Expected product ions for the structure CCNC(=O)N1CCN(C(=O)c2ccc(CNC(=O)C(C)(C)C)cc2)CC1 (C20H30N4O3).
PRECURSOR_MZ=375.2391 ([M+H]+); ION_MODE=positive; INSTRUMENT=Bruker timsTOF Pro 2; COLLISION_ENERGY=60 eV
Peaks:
79.055 32 C6H7+
89.039 181 C7H5+
105.034 110 C7H5O+
105.071 37
106.066 133 C7H8N+
107.049 39 C7H7O+
116.050 69 C8H6N+
133.054 70
134.060 263 C8H8NO+
190.123 70 C12H16NO+
218.119 999 C13H16NO2+
